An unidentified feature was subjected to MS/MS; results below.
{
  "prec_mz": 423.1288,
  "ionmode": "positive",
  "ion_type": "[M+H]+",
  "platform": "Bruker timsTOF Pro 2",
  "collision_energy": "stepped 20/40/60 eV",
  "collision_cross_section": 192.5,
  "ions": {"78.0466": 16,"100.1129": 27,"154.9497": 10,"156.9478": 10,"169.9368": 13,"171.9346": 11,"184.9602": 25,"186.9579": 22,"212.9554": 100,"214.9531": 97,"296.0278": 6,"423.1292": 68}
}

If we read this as [M+H]+, the neutral should be 423.1288 - 1.0073 = 422.1215 Da.
The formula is C20H27BrN2O3 (+2.4 ppm, RDBE 8).
My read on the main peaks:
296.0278 C13H15BrNO2+, loss of C7H13NO
212.9554 C8H6BrO2+, loss of C12H22N2O
184.9602 C7H6BrO+, loss of C13H22N2O2
169.9368 C6H3BrO+, loss of C14H25N2O2
154.9497 C6H4Br+, loss of C14H24N2O3
100.1129 C6H14N+, loss of C14H14BrNO3
78.0466 C6H6+, loss of C14H22BrN2O3
Parts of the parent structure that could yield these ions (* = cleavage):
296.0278 *C1CCN(C(=O)c2cc(OC)ccc2Br)CC1
212.9554 *C(=O)c1cc(OC)ccc1Br
184.9602 *c1cc(OC)ccc1Br
169.9368 *Oc1ccc(Br)c(*)c1
These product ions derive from COc1ccc(Br)c(C(=O)N2CCC(C(=O)N3CCCCCC3)CC2)c1, molecular formula C20H27BrN2O3.
